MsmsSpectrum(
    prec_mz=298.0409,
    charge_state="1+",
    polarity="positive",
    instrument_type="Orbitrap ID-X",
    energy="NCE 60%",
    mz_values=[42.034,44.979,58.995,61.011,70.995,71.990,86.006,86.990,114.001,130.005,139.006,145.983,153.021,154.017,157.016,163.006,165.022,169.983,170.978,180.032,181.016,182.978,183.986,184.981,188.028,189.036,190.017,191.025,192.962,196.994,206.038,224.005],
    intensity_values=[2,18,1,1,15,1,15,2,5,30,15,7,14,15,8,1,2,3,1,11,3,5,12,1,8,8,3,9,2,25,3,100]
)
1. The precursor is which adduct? [M+H]+
2. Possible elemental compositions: C11H14Cl2FNO3 (+0.5 ppm), C12H12ClN3O2S (-0.8 ppm), C10H6ClF2N7 (-1.7 ppm), C6H12F4N3O2PS (+4.1 ppm), C13H13ClNO3P (+4.9 ppm); 32 CHNOPSFCl formulas within 5 ppm
3. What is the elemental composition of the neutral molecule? C12H12ClN3O2S
4. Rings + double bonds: 8
5. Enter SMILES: CCOC(=O)Cc1csc(Nc2ccc(Cl)cn2)n1
